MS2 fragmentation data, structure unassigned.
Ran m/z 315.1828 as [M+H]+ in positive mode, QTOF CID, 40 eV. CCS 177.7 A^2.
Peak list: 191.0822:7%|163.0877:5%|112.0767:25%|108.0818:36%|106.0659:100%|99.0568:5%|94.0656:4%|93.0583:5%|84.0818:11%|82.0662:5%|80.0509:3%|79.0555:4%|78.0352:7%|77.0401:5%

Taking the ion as [M+H]+, the neutral mass is 315.1828 - 1.0073 = 314.1755 Da.
formula_candidates=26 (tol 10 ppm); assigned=C17H22N4O2; error=+4.0 ppm; rdbe=9
Key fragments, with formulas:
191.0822 C10H11N2O2+, loss of C7H12N2
112.0767 C6H10NO+, loss of C11H13N3O
108.0818 C7H10N+, loss of C10H13N3O2
106.0659 C7H8N+, loss of C10H15N3O2
84.0818 C5H10N+, loss of C12H13N3O2; tetrahydropyridinium (piperidine type)
Substructures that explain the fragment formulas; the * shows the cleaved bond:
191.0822 *CCC(CC*)C(=O)Nc1cc(C)on1
112.0767 *C(=O)C1CCN(*)CC1
108.0818 *C(C)c1cccnc1
106.0659 *C(C)c1cccnc1
The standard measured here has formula C17H22N4O2 and structure c1(C)cc(NC(=O)C2CCN(C(C)c3cccnc3)CC2)no1.
